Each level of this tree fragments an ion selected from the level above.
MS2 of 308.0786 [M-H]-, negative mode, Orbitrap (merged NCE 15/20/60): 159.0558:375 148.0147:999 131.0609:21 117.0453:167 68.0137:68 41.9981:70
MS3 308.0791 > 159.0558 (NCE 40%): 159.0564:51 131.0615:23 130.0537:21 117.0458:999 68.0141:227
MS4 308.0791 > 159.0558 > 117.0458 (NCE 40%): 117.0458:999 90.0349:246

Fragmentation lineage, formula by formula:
C15H10N5O3- -(C6H3N3O2)-> C9H7N2O- -(C2H2O)-> C7H5N2-
Question: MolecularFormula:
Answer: C15H11N5O3
Question: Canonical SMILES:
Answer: NC(=O)c1nccnc1C(=O)Nc1cccc(-c2ncco2)c1
